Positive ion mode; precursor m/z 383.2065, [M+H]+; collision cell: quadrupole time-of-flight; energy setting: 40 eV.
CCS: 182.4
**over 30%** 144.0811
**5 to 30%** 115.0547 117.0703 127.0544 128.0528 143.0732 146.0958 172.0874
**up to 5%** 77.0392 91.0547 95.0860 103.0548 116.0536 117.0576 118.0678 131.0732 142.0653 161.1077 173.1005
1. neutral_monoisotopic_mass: 382.1980
2. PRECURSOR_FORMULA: C19H26F3N4O+
3. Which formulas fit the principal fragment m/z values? 172.0874 C10H10N3+, 146.0958 C10H12N+, 144.0811 C10H10N+, 127.0544 C10H7+, 117.0703 C9H9+, 115.0547 C9H7+, 95.0860 C7H11+, 91.0547 C7H7+
4. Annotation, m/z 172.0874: C10H10N3+
5. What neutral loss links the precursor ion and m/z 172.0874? C9H16F3NO
6. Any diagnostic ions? 91.0547 = benzyl/tropylium
7. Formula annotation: C19H25F3N4O
8. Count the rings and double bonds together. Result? 8
9. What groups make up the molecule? secondary amine; benzene ring; trifluoromethyl
10. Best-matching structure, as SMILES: CC(NCC1CCCCC1OCC(F)(F)F)c1ccccc1-n1ccnn1
